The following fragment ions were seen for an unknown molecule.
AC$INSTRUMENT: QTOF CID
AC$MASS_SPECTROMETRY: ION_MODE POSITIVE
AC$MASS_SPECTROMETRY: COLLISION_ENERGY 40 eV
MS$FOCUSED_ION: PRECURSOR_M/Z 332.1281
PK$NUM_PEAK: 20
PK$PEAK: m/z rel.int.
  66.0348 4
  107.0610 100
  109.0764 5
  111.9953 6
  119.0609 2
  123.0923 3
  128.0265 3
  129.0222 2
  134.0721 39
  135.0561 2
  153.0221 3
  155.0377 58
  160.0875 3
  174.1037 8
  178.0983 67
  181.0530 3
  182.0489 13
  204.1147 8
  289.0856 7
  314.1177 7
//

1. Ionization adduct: [M+H]+
2. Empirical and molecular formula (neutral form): C16H18ClN5O
3. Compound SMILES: Cc1cc(C(=O)N2CCN(c3ccc(Cl)cn3)CC2)nc(C)n1
